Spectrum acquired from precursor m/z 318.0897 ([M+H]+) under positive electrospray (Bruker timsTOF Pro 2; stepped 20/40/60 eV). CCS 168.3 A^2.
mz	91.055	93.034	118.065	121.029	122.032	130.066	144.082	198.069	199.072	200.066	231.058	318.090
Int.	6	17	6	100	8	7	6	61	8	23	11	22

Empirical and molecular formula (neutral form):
C17H16ClNO3
What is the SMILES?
Clc1ccccc1C1CN(C(=O)c2ccccc2O)CCO1
